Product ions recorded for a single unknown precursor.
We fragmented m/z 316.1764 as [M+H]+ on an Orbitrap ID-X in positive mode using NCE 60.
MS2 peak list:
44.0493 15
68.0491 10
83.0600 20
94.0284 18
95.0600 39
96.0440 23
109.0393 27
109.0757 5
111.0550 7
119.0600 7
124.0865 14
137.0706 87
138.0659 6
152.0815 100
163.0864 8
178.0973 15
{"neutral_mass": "315.1695", "precursor_ion": "C16H22N5O2+", "fragments": "152.0815 C7H10N3O+, 137.0706 C7H9N2O+, 109.0393 C5H5N2O+, 96.0440 C5H6NO+, 95.0600 C5H7N2+, 94.0284 C5H4NO+, 83.0600 C4H7N2+, 44.0493 C2H6N+", "formula": "C16H21N5O2", "rdbe": "9", "groups": "methoxy, aniline nitrogen, pyridine, piperazine, pyrimidine", "smiles": "CCOc1cccc(N2CCN(c3nccc(OC)n3)CC2)n1", "name": "2-[4-(6-ethoxypyridin-2-yl)piperazin-1-yl]-4-methoxypyrimidine"}
